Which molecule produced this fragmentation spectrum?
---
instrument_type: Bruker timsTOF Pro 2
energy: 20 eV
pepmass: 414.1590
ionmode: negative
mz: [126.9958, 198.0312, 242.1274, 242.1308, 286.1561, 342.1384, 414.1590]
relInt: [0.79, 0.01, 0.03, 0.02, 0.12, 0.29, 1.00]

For [M-H]- the neutral molecule weighs 414.1590 + 1.0073 = 415.1663.
Taking C22H26ClN3O3 from the 126 candidates at 10 ppm (0.0 ppm error, RDBE 11).
With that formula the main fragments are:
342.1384 C19H21ClN3O-, loss of C3H4O2
286.1561 C16H20N3O2-, loss of C6H5ClO
126.9958 C6H4ClO-, loss of C16H21N3O2
Bond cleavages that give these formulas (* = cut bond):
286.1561 *C(C)C(=O)NC1CCN(CC(=O)Nc2ccccc2)CC1
126.9958 *Oc1ccccc1Cl
Answer: C22H26ClN3O3, CC(Oc1ccccc1Cl)C(=O)NC1CCN(CC(=O)Nc2ccccc2)CC1
